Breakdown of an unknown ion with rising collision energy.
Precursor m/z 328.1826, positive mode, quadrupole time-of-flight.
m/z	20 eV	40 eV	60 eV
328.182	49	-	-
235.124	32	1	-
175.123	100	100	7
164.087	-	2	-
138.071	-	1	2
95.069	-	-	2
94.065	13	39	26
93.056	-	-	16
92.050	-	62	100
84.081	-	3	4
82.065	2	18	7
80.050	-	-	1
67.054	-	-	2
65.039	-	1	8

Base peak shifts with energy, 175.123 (C11H15N2+) first, then 92.050 (C6H6N+) at the top of the ramp.
- Which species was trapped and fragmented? [M+H]+
- Identify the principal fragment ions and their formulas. 235.124 C13H16FN2O+; 175.123 C11H15N2+; 94.065 C6H8N+; 92.050 C6H6N+; 82.065 C5H8N+
- Proposed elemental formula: C19H22FN3O
- Write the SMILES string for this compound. Cc1ccc(NC(=O)C2CCCCN2Cc2cccnc2)c(F)c1
